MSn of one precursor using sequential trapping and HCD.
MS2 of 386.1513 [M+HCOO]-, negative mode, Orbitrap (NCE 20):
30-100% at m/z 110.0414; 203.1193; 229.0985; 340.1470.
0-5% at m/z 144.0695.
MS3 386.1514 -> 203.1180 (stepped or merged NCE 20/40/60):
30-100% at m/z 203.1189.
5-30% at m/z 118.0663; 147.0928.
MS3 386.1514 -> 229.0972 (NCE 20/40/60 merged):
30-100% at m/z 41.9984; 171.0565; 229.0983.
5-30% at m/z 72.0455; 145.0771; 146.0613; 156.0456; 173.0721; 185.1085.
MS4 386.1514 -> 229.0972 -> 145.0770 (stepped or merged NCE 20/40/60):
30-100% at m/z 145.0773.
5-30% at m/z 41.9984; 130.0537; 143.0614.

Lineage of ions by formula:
C20H21FN3O4- -(C8H6FNO3)-> C12H15N2O-
C20H21FN3O4- -(C7H8FNO2)-> C13H13N2O2- -(C4H4O2)-> C9H9N2-
Formula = C19H20FN3O2
Smiles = CCC(=O)N1CCc2ccc(NC(=O)Nc3ccccc3F)cc2C1
